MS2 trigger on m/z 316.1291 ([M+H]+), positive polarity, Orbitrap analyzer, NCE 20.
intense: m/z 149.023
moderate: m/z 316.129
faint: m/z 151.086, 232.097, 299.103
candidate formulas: C16H17N3O4 (-0.3 ppm), C11H17F4N3O3 (+3.9 ppm), C10H26N3O2PS2 (+4.5 ppm); 21 CHNOPSFCl formulas within 5 ppm
formula: C16H17N3O4
rdbe: 10
smiles: C1CN(C(=O)c2ccc3c(c2)OCO3)CCC1c1cc(N)on1
name: 3-[1-(2H-1,3-BENZODIOXOLE-5-CARBONYL)PIPERIDIN-4-YL]-1,2-OXAZOL-5-AMINE
